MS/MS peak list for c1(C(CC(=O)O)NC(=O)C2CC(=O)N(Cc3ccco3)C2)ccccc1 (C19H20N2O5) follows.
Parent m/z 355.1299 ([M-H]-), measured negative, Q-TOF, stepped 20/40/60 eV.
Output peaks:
70.0303 <4> 98.0254 <89> 110.0250 <6> 127.0514 <9> 147.0455 <4> 164.0719 <9> 189.0671 <4> 207.0776 <67> 355.1302 <100>
